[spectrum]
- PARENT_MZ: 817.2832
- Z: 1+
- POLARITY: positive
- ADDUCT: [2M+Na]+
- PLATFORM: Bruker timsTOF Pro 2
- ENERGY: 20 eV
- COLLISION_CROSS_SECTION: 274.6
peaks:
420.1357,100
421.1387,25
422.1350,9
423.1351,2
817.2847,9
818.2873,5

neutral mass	397.1460
formula	C21H23N3O3S
